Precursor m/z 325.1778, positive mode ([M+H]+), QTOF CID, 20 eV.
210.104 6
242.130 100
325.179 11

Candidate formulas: C19H23F3O (+1.3 ppm), C17H20N6O (+2.0 ppm), C16H33ClS2 (-2.2 ppm), C12H20F4N6 (+6.1 ppm); 35 CHNOPSFCl formulas within 10 ppm. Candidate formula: C17H20N6O. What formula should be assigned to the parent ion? C17H21N6O+. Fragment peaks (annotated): 242.130 C14H16N3O+; 210.104 C13H12N3+. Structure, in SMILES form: COC1CC(c2nncn2C)N(c2nc(C)c3ccccc3n2)C1.
